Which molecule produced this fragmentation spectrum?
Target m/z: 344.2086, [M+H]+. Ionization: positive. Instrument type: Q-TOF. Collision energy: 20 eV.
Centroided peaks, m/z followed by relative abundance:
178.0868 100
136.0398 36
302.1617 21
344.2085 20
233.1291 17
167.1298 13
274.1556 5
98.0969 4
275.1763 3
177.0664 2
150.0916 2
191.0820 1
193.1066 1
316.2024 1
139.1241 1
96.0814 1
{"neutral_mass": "343.2008", "precursor_ion": "C18H26N5O2+", "formula": "C18H25N5O2", "groups": "amide; pyridine; piperidine", "name": "6-methyl-2-propoxy-3-{3-[(1H-1,2,3-triazol-1-yl)methyl]piperidine-1-carbonyl}pyridine", "smiles": "C1C(Cn2ccnn2)CCCN1C(=O)c1ccc(C)nc1OCCC"}
